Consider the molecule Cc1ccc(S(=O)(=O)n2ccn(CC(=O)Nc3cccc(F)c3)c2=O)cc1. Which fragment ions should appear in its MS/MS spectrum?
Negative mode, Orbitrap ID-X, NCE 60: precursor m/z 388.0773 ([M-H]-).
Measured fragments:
41.9980:9[CNO-] 63.9619:56[O2S-] 91.0547:23[C7H7-] 95.0244:6 96.0322:4[C4H4N2O-] 97.0039:7 107.0495:7 150.0352:3 155.0165:100[C7H7O2S-] 188.0617:3 196.0433:2
